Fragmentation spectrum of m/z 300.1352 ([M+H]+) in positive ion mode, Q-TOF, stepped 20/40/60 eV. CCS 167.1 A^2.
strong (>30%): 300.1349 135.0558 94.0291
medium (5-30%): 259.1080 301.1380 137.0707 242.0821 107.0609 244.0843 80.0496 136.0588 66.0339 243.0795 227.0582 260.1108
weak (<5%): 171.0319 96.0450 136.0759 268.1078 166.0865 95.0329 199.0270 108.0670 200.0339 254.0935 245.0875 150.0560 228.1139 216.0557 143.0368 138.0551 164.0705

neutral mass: 299.1270
precursor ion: C16H18N3O3+
fragments: 137.0707 C7H9N2O+; 135.0558 C7H7N2O+; 107.0609 C6H7N2+
formula: C16H17N3O3
rdbe: 10
groups: amide; methoxy; benzene ring; pyrimidine
smiles: c1(C)ncc(C(=O)N2CCOc3ccc(OC)cc32)c(C)n1
name: 4-(2,4-dimethylpyrimidine-5-carbonyl)-6-methoxy-3,4-dihydro-2H-1,4-benzoxazine
